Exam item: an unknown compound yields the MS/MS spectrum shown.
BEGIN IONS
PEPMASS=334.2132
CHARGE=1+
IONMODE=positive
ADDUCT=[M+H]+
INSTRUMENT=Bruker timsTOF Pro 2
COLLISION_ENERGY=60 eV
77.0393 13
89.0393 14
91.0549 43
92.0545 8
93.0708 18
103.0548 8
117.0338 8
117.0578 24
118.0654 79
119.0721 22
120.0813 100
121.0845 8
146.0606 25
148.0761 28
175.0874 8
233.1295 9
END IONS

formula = C18H27N3O3
smiles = C1CN(C(=O)c2ccc(C)c(NCC(=O)N(CC)CC)c2)CCO1
